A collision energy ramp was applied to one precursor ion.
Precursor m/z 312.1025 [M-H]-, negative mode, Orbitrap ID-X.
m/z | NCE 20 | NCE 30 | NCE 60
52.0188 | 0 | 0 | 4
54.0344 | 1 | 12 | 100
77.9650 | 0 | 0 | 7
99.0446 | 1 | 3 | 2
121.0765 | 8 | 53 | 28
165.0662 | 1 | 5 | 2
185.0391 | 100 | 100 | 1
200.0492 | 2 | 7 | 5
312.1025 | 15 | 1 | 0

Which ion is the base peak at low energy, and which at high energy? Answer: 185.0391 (C7H9N2O2S-) and 54.0344 (C3H4N-), respectively.
FRAGMENTS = 185.0391 C7H9N2O2S-, 121.0765 C7H9N2-, 54.0344 C3H4N-
FORMULA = C13H19N3O4S
SMILES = C(=O)(O)C1(C)CCCN1S(=O)(=O)c1cc(C2CC2)nn1C
